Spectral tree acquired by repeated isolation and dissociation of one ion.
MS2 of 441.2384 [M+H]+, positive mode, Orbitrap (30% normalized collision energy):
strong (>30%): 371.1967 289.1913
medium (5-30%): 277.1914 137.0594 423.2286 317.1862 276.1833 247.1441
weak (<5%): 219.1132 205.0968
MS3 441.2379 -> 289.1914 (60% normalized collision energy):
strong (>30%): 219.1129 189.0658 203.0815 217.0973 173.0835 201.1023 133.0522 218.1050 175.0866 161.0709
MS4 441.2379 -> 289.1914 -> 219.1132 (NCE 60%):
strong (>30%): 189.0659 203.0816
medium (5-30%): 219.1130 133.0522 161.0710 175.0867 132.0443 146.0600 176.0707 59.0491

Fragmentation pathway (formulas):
C25H33N2O5+ -(C8H8O3)-> C17H25N2O2+ -(C5H10)-> C12H15N2O2+
Suggest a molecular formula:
C25H32N2O5
Annotated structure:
COc1cccc(OCC(=O)Nc2ccc3c(c2)N(CCC(C)C)C(=O)C(C)(C)CO3)c1
